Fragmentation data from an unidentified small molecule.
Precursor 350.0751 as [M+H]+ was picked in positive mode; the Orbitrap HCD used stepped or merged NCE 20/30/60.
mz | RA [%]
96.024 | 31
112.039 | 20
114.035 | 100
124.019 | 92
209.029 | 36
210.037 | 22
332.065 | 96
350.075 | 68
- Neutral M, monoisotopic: 349.0685
- Calculated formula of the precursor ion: C19H13FN3OS+
- Identify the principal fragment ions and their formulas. 332.065 C19H11FN3S+, 210.037 C13H8NS+, 209.029 C13H7NS+, 124.019 C6H3FNO+, 96.024 C5H3FN+
- Fragment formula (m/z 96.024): C5H3FN+
- Annotated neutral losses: H2O (water) to 332.065
- Give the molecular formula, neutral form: C19H12FN3OS
- how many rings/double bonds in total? 15
- Which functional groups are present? amide; benzene ring; pyridine; thiazole; aryl fluoride
- Enter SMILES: O=C(Nc1ccccc1-c1nc2ccccc2s1)c1ccnc(F)c1
